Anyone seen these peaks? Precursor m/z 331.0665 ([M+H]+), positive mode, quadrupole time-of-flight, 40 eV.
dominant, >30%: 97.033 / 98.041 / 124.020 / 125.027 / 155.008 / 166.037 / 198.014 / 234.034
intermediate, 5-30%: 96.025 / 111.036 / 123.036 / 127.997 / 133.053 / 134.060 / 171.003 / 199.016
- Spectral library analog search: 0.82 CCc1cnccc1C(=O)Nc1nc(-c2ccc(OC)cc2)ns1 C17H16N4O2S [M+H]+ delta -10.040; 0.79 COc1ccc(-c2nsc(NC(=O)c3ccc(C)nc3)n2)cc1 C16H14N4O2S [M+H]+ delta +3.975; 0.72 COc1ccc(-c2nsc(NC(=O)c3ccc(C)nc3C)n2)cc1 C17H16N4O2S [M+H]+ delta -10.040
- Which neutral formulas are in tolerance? C15H8F6N2 (+0.2 ppm), C15H11FN4O2S (+1.7 ppm), C11H19FO6S2 (-4.5 ppm), C18H13F2O2P (-8.8 ppm); 98 CHNOPSFCl formulas within 10 ppm
- Elemental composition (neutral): C15H11FN4O2S
- Output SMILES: COc1cccc(-c2nsc(NC(=O)c3ccncc3F)n2)c1
